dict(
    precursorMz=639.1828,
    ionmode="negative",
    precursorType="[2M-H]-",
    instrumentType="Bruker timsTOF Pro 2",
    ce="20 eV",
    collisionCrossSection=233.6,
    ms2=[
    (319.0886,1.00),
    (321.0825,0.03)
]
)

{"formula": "C14H16N4O3S"}
